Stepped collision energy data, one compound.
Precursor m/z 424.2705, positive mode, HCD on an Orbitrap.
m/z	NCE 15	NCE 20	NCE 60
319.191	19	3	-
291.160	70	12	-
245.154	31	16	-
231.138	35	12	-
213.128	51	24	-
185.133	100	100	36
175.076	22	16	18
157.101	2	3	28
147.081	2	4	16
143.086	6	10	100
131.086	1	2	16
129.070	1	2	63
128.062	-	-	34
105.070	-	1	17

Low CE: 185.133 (C14H17+) most intense. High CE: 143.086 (C11H11+) most intense.
ADDUCT: [M+NH4]+
FRAGMENTS: 319.191 C19H27O4+; 291.160 C17H23O4+; 245.154 C16H21O2+; 231.138 C15H19O2+; 213.128 C15H17O+; 185.133 C14H17+; 175.076 C11H11O2+; 157.101 C12H13+
FORMULA: C23H34O6
SMILES: C1(=O)OC2CC(C)=C(C(C)CCCOC(C)=O)C(OC(=O)CC(C)CC)C2C1=C
